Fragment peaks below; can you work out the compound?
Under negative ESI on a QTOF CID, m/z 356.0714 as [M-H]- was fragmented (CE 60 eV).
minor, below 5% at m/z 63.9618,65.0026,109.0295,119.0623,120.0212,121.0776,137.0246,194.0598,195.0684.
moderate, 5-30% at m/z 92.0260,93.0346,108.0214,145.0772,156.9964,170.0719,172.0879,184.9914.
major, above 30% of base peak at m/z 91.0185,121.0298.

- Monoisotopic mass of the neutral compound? 357.0783
- Note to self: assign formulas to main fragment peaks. 121.0298 C7H5O2-; 93.0346 C6H5O-; 91.0185 C6H3O-
- Give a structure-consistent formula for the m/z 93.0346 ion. C6H5O-
- So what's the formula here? C17H15N3O4S
- Ring/double-bond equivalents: 12
- Predicted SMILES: Cc1ccc(-n2cccn2)cc1NS(=O)(=O)c1ccc2c(c1)OCO2
- What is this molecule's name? N-[2-methyl-5-(1H-pyrazol-1-yl)phenyl]-1,3-dioxaindane-5-sulfonamide
